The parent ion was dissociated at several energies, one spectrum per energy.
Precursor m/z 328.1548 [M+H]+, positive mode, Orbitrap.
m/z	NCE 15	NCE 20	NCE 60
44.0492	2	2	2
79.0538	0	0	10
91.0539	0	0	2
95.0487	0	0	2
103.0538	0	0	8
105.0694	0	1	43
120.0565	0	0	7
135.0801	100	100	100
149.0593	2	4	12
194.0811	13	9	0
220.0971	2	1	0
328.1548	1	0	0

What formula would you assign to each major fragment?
194.0811 C10H12NO3+; 149.0593 C9H9O2+; 135.0801 C9H11O+; 105.0694 C8H9+
Give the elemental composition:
C19H21NO4
What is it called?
2-(2,3-dihydro-1,4-benzodioxin-6-yl)-N-[1-(4-methoxyphenyl)ethyl]acetamide
Give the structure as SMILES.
COc1ccc(C(C)NC(=O)Cc2ccc3c(c2)OCCO3)cc1
